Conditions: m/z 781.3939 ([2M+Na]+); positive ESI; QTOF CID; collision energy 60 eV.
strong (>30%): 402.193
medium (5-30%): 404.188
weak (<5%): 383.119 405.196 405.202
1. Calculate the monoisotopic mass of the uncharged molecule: 379.2027
2. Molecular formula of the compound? C20H30ClN3O2
